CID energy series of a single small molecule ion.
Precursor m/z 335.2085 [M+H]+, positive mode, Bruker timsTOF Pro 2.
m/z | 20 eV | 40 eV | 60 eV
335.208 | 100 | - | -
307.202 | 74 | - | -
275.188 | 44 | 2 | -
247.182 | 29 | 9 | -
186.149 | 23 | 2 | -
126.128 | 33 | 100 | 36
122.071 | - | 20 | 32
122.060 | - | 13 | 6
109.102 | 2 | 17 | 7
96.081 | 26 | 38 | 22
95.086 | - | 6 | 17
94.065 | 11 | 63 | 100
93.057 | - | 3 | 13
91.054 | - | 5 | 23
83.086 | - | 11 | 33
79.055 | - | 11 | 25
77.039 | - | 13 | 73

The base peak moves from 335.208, C17H27N4O3+, at the lowest energy to 94.065, C6H8N+, at the highest.
Question: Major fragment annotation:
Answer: 275.188 C15H23N4O+, 186.149 C10H20NO2+, 126.128 C8H16N+, 122.071 C6H8N3+, 122.060 C7H8NO+, 109.102 C8H13+, 96.081 C6H10N+, 95.086 C7H11+
Question: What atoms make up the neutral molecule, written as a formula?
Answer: C17H26N4O3
Question: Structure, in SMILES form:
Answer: COC(=O)C(CC1CCCCC1)NC(=O)C1CCc2[nH]nnc2C1
